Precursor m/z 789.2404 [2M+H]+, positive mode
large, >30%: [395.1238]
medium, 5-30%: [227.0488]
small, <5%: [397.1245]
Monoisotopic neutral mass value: 394.1163
Provide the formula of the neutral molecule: C19H20F2N2O3S
Calculate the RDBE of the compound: 10
2D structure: CC(C)C(NS(=O)(=O)c1ccc2c(c1)C(=O)NCC2)c1ccc(F)cc1F
Instrument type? Bruker timsTOF Pro 2
Energy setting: 40 eV
Collision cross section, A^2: 257.1
